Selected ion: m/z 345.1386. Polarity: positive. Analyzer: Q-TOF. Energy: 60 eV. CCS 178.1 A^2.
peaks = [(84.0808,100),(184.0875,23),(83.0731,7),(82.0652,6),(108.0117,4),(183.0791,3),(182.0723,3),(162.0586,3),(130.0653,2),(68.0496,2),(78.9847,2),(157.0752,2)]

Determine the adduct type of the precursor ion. [M+H]+. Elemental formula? C17H20N4O2S. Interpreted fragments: 184.0875 C11H10N3+; 108.0117 C2H6NO2S+; 84.0808 C5H10N+; 83.0731 C5H9N+; 82.0652 C5H8N+. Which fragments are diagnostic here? 84.0808 = tetrahydropyridinium (piperidine type). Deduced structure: c1nc2c(C)cccc2c(NC2CCCN(S(C)(=O)=O)C2)c1C#N.
